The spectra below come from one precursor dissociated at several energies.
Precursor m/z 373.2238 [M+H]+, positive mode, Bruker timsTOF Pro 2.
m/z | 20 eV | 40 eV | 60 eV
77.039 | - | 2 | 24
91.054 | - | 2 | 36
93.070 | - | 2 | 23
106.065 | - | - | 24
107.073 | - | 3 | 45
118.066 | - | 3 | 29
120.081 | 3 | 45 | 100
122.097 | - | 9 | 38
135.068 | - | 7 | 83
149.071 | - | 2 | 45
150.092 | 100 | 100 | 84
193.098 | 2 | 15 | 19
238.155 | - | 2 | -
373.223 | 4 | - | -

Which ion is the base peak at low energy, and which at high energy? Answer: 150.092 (C9H12NO+) and 120.081 (C8H10N+), respectively.
{"fragments": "193.098 C10H13N2O2+; 150.092 C9H12NO+; 149.071 C8H9N2O+; 122.097 C8H12N+; 120.081 C8H10N+; 118.066 C8H8N+; 107.073 C7H9N+; 106.065 C7H8N+", "formula": "C20H28N4O3", "smiles": "COc1nc(C)cc(C)c1CN(C)C(=O)c1nn(C)c2c1CC(C)OC2C"}
